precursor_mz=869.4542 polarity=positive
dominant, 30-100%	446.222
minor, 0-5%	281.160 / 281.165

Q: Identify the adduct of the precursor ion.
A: [2M+Na]+
Q: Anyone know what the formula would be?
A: C25H30FN3O2
Q: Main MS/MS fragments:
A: 446.222 C25H30FN3NaO2+
Q: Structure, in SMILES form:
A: c1(CNC(=O)N2CCC(C(=O)N(Cc3ccccc3)C3CC3)CC2)c(C)cccc1F
Q: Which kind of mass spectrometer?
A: Bruker timsTOF Pro 2
Q: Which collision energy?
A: 20/40/60 eV combined
Q: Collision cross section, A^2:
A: 284.6
